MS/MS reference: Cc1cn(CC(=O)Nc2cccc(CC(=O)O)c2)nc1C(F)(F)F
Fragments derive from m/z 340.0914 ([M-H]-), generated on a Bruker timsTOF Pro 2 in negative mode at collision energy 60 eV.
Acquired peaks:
[89.016,4%]
[93.016,6%]
[103.030,43%]
[103.035,8%]
[103.044,6%]
[109.020,57%]
[129.026,65%]
[149.033,100%]
CCS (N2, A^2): 259.6
